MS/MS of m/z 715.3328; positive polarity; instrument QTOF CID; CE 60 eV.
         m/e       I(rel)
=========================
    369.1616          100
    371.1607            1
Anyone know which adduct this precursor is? [2M+Na]+. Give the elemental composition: C19H26N2O2S.
